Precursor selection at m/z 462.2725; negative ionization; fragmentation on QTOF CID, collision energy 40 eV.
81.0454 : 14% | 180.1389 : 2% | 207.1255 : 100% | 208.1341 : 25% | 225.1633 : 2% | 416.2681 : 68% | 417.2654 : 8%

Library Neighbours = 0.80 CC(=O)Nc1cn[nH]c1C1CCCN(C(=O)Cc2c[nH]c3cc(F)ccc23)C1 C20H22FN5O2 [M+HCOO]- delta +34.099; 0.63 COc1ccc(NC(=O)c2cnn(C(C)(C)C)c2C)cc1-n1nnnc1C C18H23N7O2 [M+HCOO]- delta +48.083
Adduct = [M+HCOO]-
Candidate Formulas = C22H35N5O3 (+0.7 ppm), C19H36FN5O4 (-2.0 ppm), C21H40ClN3O3 (-3.6 ppm); 31 CHNOPSFCl formulas within 10 ppm
Formula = C22H35N5O3
Fragments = 416.2681 C22H34N5O3-; 208.1341 C12H18NO2-; 207.1255 C10H15N4O-; 81.0454 C4H5N2-
Groups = amide; piperidine; pyrazole
Smiles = CC(C)C(NC(=O)C1CCCCC1)C(=O)N1CCC(NC(=O)c2cnn(C)c2)CC1
